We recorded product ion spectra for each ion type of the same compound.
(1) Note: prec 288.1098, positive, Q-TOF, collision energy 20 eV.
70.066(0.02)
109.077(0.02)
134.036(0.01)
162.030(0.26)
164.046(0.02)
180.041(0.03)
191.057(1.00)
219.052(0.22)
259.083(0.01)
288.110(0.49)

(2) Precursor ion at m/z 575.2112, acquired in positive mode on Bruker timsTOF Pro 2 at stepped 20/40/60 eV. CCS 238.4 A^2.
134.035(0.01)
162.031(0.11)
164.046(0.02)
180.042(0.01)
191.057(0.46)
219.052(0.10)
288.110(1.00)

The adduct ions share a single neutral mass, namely 287.1025 from 288.1098 as [M+H]+, 287.1020 from 575.2112 as [2M+H]+.
Q: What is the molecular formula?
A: C13H13N5O3
Q: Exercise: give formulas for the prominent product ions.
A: from the [M+H]+ precursor, 219.052 C9H7N4O3+, 191.057 C8H7N4O2+, 162.030 C7H4N3O2+
Q: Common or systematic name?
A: 3-cyclopropyl-1-{3-oxo-2H,3H-[1,2,4]triazolo[4,3-a]pyridine-6-carbonyl}imidazolidin-4-one
Q: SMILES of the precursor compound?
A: O=C(c1ccc2n[nH]c(=O)n2c1)N1CC(=O)N(C2CC2)C1
